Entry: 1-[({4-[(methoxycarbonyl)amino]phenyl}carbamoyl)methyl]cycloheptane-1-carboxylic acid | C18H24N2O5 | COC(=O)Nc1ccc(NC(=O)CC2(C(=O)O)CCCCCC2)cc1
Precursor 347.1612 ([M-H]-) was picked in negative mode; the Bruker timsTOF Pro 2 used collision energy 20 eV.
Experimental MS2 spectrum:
tall (30-100%): [181.0870 [C10H13O3-] / 315.1349 [C17H19N2O4-] / 329.1500 [C18H21N2O4-] / 347.1608 [C18H23N2O5-]]
medium (5-30%): [133.0402 [C7H5N2O-] / 165.0669 [C8H9N2O2-] / 297.1236 [C17H17N2O3-] / 303.1703 [C17H23N2O3-]]
Ion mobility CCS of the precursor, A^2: 256.2
